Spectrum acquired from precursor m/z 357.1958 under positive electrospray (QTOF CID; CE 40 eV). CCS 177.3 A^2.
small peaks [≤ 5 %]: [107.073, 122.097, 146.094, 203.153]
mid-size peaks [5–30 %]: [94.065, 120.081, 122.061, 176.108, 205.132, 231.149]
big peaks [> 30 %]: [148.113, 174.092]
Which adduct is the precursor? [M+H]+
Parent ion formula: C16H29N4O3S+
Which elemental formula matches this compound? C16H28N4O3S
RDBE: 5
What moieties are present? amide, tertiary amine, sulfonamide, piperidine
Structure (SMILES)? CNC(=O)c1ccc(C2CCCCN2CCCNS(C)(=O)=O)n1C
Name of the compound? 5-[1-(3-methanesulfonamidopropyl)piperidin-2-yl]-N,1-dimethyl-1H-pyrrole-2-carboxamide
